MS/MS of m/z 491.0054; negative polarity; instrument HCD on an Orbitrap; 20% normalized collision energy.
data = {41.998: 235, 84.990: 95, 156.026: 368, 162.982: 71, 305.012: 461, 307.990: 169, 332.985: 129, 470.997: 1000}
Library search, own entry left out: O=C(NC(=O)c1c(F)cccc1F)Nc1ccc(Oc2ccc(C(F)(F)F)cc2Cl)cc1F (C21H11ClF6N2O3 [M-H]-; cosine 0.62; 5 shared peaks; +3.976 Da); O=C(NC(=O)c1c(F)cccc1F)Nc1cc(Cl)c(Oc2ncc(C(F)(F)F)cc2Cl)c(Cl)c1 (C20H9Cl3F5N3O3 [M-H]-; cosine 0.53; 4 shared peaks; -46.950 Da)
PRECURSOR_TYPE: [M-H]-
Write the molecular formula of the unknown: C17H9ClF8N2O4
MS2 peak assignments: 470.997 C17H7ClF7N2O4-; 305.012 C9H7ClF5N2O2-; 41.998 CNO-
Detected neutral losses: FH (hydrogen fluoride) to 470.997
In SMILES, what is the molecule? O=C(NC(=O)c1c(F)cccc1F)Nc1ccc(OC(F)(F)C(F)OC(F)(F)F)c(Cl)c1
Name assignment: Novaluron
